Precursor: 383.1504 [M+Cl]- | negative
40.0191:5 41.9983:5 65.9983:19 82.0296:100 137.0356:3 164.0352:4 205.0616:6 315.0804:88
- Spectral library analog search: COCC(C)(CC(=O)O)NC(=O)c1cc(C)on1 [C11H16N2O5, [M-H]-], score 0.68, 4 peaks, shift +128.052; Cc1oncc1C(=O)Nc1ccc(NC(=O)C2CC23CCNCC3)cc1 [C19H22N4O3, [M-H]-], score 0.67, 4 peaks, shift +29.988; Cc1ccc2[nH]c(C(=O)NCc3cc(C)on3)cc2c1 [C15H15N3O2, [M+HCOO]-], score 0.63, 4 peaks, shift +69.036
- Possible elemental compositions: C18H20N8 (-0.3 ppm), C15H29N2O5P (-1.2 ppm), C11H26F2N4O6 (-3.0 ppm), C17H24F4N2O (-4.2 ppm); 17 CHNOPSFCl formulas within 5 ppm
- Give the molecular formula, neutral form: C18H20N8
- What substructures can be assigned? piperazine; imidazole; pyrimidine
- Report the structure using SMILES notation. c1cn(-c2cc(N3CCN(c4cc(C5CC5)ncn4)CC3)ncn2)cn1
- Instrument: Orbitrap ID-X, MSn scans merged into one pseudo-MS2
- Which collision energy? stepped or merged NCE 15/20/40/60
